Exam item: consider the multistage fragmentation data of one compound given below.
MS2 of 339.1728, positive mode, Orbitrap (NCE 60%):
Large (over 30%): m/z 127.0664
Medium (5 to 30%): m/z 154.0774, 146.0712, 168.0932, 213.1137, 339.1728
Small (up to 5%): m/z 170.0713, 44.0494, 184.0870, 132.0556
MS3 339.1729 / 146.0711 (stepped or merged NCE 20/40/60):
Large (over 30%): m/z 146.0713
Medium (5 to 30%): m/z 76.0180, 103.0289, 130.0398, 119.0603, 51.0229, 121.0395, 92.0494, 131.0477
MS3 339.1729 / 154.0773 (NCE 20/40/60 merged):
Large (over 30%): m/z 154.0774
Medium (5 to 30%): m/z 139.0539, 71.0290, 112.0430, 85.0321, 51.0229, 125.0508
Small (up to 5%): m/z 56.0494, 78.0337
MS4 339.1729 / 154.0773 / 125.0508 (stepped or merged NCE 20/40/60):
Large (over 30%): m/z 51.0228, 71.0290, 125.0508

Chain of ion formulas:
C18H20FN6+, minus C10H12FN3 gives C8H8N3+
C18H20FN6+, minus C11H11N3 gives C7H9FN3+, minus CH3N gives C6H6FN2+
What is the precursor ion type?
[M+H]+
Proposed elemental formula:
C18H19FN6
Annotated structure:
CCc1ncnc(N2CC3CN(c4ccc(C#N)nc4)CC3C2)c1F
